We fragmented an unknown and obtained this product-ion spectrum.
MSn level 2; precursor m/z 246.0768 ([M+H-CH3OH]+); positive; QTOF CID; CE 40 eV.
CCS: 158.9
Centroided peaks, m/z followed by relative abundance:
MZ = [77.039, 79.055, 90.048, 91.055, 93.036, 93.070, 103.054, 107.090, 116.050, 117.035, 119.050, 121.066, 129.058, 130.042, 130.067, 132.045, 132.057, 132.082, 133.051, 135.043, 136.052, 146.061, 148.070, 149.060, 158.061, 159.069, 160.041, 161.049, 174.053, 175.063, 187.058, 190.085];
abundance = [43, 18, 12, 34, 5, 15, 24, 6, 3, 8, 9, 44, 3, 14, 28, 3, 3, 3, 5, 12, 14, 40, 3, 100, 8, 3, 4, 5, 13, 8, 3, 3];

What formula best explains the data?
C14H15NO5
Degrees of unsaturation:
8
Resolved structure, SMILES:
COC(=O)Cc1cccc(OC)c1OCc1ccon1
